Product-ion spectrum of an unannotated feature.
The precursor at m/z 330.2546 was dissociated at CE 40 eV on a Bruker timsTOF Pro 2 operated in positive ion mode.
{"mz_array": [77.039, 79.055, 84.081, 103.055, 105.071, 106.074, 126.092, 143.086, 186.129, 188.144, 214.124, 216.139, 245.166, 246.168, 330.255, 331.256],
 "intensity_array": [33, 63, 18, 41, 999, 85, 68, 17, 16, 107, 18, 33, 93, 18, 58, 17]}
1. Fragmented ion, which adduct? [M+H]+
2. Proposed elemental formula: C20H31N3O
3. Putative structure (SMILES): CNC(=O)C1CCCN(Cc2cccc(CN3CCCCC3)c2)C1
